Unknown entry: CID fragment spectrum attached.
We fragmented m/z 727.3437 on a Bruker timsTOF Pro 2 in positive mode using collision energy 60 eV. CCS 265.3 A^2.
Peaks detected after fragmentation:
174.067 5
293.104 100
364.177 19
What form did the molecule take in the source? [2M+H]+. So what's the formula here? C20H21N5O2. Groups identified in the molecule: amide; benzene ring; pyridine; pyrrolidine; pyrazole. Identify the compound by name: 1,3-dimethyl-N-[3-(pyrrolidine-1-carbonyl)phenyl]-1H-pyrazolo[3,4-b]pyridine-5-carboxamide. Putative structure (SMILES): C1CCN(C(=O)c2cccc(NC(=O)c3cnc4c(c3)c(C)nn4C)c2)C1.
